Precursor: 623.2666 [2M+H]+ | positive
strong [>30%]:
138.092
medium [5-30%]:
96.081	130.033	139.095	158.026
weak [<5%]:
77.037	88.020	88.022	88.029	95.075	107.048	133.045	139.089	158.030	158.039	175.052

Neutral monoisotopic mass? 311.1304. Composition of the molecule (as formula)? C14H21N3O3S. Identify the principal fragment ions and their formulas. 158.026 C6H8NO2S+, 138.092 C8H12NO+, 130.033 C5H8NOS+, 96.081 C6H10N+. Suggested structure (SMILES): C(C)(C)(NC(=O)C1CSCN1C(C)=O)c1c(C)noc1C. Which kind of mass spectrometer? Bruker timsTOF Pro 2. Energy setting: 60 eV. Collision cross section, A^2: 240.7.
